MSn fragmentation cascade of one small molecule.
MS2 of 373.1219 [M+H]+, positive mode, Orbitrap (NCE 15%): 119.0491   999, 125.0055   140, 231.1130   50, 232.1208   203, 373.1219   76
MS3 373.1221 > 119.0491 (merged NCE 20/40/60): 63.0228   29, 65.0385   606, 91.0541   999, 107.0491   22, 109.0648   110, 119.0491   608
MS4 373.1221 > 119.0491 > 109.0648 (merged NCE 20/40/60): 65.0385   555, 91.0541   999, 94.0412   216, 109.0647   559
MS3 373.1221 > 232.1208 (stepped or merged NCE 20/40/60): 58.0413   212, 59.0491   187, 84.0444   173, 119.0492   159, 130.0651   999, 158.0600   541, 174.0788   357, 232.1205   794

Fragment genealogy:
C19H21N2O4S+ -(C6H5O2S)-> C13H16N2O2+
{"formula": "C19H20N2O4S", "smiles": "COCCNc1oc(-c2ccccc2C)nc1S(=O)(=O)c1ccccc1"}
